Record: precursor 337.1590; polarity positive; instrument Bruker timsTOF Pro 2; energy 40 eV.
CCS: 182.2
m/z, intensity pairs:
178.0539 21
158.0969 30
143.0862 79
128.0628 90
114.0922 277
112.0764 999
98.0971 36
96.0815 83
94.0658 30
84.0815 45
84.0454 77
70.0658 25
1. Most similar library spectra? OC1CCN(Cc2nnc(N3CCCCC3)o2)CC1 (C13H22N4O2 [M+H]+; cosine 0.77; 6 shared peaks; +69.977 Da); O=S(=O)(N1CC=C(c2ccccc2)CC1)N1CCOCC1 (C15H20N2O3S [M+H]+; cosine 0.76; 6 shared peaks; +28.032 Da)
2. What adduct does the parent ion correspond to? [M+H]+
3. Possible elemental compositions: C17H24N2O3S (+2.9 ppm), C14H23ClF2N4O (-3.3 ppm), C18H25O4P (+8.0 ppm), C14H25F5OS (-8.6 ppm), C8H23F2N6O4P (+9.2 ppm); 50 CHNOPSFCl formulas within 10 ppm
4. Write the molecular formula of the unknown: C17H24N2O3S
5. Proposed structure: c1ccccc1C1=CCN(S(=O)(=O)N2CC(C)OC(C)C2)CC1
